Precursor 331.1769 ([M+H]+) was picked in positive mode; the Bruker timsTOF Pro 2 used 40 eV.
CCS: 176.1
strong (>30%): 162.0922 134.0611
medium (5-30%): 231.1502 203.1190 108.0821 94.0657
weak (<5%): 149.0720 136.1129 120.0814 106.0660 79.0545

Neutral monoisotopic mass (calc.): 330.1692. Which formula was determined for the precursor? C17H23N4O3+. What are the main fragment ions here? 231.1502 C14H19N2O+; 203.1190 C12H15N2O+; 162.0922 C10H12NO+; 136.1129 C9H14N+; 134.0611 C8H8NO+; 108.0821 C7H10N+; 94.0657 C6H8N+. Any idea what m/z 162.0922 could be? C10H12NO+. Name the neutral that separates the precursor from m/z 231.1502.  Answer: C3H4N2O2. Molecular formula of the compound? C17H22N4O3. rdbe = 9. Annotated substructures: amide; pyrazole. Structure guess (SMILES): Cn1ccc(C(=O)NC2COCC2Oc2cn[nH]c2)c1C1CCC1. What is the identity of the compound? 2-cyclobutyl-1-methyl-N-[(3S,4S)-4-(1H-pyrazol-4-yloxy)oxolan-3-yl]-1H-pyrrole-3-carboxamide.
